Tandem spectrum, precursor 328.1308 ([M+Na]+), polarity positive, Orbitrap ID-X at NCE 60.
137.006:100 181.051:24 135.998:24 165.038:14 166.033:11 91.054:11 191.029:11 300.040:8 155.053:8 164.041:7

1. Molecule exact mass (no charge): 305.1416
2. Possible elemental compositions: C20H19NO2 (0.0 ppm), C11H21FN5O2P (-0.4 ppm), C12H23N3O4S (+2.1 ppm), C7H18F3N7O3 (-2.4 ppm); 15 CHNOPSFCl formulas within 5 ppm
3. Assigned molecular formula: C20H19NO2
4. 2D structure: Cc1ccc2cccc(OCC(=O)c3ccc(C)c(C)c3)c2n1
5. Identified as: 1-(3,4-dimethylphenyl)-2-[(2-methyl-8-quinolinyl)oxy]ethanone
